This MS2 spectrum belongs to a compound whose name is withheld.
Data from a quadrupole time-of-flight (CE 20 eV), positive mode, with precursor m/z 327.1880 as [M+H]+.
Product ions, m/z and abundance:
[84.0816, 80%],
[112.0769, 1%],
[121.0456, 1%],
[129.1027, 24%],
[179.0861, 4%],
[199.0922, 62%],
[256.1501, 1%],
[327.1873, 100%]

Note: [M+H]+ assumed; M = 327.1880 - 1.0073 = 326.1807 Da.
Elemental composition C20H23FN2O (+3.9 ppm, RDBE 10), picked from 30 formulas within 10 ppm.
Fragments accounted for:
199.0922 C14H12F+, loss of C6H12N2O
179.0861 C14H11+, loss of C6H13FN2O
129.1027 C6H13N2O+, loss of C14H11F
84.0816 C5H10N+, loss of C15H14FNO
Structure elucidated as CN(CC(=O)NC(Cc1ccccc1)c1ccccc1F)C1CC1; its formula is C20H23FN2O.
